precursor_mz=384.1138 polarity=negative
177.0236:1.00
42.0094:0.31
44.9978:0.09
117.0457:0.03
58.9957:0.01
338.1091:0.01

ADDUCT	[M+HCOO]-
CANDIDATE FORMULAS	C17H17N5OS (+0.6 ppm), C15H24Cl2FNO2 (-3.6 ppm), C11H20Cl2FN7 (+4.3 ppm); 33 CHNOPSFCl formulas within 5 ppm
FORMULA	C17H17N5OS
SMILES	Cc1cccc(NC(=O)CCSc2nnnn2-c2ccccc2)c1
INSTRUMENT	Orbitrap ID-X
COLLISION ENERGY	stepped or merged NCE 15/20/60
